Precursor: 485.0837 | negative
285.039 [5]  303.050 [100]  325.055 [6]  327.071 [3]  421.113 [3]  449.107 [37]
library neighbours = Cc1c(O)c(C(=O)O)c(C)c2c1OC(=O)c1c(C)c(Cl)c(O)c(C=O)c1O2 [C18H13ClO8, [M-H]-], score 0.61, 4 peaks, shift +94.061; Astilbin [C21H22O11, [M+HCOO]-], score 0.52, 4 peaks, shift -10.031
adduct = [M+Cl]-
neutral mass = 450.1162
formula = C21H22O11
fragments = 449.107 C21H21O11-, 327.071 C14H15O9-
neutral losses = ClH (hydrogen chloride) to 449.107
class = Flavonoid glycosides
np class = Shikimates and Phenylpropanoids / Flavonoids
smiles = CC1OC(Oc2cc(O)c3c(c2)OC(c2ccc(O)c(O)c2)C(O)C3=O)C(O)C(O)C1O
name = Taxifolin 7-O-rhamnoside
reported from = Hypericum japonicum
instrument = Orbitrap ID-X
collision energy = 20% (normalized)
